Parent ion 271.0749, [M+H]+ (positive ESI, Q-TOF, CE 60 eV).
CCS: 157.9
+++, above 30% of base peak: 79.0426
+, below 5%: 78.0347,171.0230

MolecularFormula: C11H14N2O4S
Structure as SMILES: O=C(O)CN(C1CCC1)S(=O)(=O)c1cccnc1
